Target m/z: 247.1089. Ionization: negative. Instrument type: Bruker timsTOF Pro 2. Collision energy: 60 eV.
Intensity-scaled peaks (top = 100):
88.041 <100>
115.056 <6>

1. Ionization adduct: [M-H]-
2. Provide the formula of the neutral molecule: C13H16N2O3
3. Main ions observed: 115.056 C9H7-, 88.041 C3H6NO2-
4. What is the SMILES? O=C(O)CCNC(=O)NC1Cc2ccccc2C1
